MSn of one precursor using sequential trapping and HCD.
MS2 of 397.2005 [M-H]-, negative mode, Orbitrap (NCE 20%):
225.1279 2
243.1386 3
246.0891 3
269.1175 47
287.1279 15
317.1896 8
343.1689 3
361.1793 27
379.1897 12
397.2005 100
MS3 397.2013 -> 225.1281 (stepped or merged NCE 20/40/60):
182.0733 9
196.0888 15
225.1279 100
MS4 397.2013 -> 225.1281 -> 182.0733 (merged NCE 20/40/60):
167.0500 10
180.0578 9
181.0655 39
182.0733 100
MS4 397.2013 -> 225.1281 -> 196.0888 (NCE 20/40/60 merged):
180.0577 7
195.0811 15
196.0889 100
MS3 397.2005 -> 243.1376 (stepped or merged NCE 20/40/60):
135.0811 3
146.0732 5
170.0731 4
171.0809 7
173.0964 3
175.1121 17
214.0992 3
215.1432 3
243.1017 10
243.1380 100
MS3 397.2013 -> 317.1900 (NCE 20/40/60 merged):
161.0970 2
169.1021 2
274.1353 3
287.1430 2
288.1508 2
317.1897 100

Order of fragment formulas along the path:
C24H29O5- -(C8H12O4)-> C16H17O- -(C3H7)-> C13H10O-
C24H29O5- -(C8H12O4)-> C16H17O- -(C2H5)-> C14H12O-
C24H29O5- -(C8H10O3)-> C16H19O2-
C24H29O5- -(CH4O4)-> C23H25O-
Q: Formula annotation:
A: C24H30O5
Q: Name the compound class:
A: Fatty alcohols
Q: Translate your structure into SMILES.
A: C12CC(O)C(C=CC(O)C(C)CC#CC)C1c1cccc(CCCC(=O)O)c1O2
Q: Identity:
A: beraprost
